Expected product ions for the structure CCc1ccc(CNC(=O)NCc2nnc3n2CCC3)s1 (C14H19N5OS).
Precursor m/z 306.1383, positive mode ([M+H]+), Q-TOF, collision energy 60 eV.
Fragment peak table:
above 30% of base peak: m/z 91.0545, 97.0108, 110.0188, 110.0716, 122.0719, 125.0425
5-30%: m/z 79.0541, 81.0698, 82.0396, 165.0770
